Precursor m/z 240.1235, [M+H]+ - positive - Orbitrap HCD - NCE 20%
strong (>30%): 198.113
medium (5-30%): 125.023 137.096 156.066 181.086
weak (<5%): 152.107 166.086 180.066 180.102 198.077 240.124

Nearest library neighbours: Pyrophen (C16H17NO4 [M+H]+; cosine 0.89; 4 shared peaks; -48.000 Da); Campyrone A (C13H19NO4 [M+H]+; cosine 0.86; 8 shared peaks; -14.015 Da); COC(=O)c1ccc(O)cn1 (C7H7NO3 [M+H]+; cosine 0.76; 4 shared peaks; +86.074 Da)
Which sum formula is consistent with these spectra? C12H17NO4
Formula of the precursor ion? C12H18NO4+
What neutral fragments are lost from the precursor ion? C2H2O (ketene) to 198.113
Likely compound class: Organoheterocyclic compounds > Pyrans > Pyranones and derivatives
Can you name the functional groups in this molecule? amide; methoxy
Chemical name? Campyrone C
Structure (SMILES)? COc1cc(C(NC(C)=O)C(C)C)oc(=O)c1
